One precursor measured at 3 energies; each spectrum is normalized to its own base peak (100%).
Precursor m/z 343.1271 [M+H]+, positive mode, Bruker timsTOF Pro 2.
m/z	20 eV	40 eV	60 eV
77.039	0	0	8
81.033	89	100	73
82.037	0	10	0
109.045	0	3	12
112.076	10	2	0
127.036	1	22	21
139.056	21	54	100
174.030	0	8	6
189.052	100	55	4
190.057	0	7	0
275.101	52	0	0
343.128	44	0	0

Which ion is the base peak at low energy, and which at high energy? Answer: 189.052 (C9H8F3O+) and 139.056 (C8H8FO+), respectively.
Q: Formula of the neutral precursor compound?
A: C16H17F3N2O3
Q: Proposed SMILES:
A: O=C(NC(c1ccc(OC)c(F)c1)C(F)F)N(C)Cc1ccco1
